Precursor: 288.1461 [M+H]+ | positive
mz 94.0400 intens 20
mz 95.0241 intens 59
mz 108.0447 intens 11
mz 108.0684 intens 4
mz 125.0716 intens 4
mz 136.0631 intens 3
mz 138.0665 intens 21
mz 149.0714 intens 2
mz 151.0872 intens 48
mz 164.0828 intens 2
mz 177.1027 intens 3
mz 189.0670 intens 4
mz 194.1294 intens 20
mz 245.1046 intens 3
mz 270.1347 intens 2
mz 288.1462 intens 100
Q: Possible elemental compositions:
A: C14H17N5O2 (+2.1 ppm), C12H22N3O3P (-3.7 ppm), C11H21N5O2S (-9.7 ppm); 19 CHNOPSFCl formulas within 10 ppm
Q: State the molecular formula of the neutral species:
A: C14H17N5O2
Q: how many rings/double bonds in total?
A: 9
Q: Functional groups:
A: amide, methoxy, pyridine, piperazine, pyrazole
Q: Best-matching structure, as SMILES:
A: COc1ccnc(N2CCN(C(=O)c3cc[nH]n3)CC2)c1
Q: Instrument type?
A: Bruker timsTOF Pro 2
Q: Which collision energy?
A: 20/40/60 eV combined
Q: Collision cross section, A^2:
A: 163.5
